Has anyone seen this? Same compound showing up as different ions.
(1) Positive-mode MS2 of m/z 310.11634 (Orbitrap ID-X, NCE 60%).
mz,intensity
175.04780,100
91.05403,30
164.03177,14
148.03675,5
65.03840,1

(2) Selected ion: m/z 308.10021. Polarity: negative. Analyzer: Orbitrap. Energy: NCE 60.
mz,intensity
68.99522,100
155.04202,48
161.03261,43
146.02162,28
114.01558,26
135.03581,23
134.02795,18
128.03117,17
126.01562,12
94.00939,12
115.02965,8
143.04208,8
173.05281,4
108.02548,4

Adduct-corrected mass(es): 309.1091 from 310.11634 as [M+H]+; 309.1075 from 308.10021 as [M-H]-.
FORMULA	C15H14F3N3O
FRAGMENTS	from the [M+H]+ precursor, 175.04780 C7H6F3N2+, 148.03675 C6H5F3N+, 91.05403 C7H7+
SMILES	O=C(CNc1ccc(C(F)(F)F)cn1)NCc1ccccc1
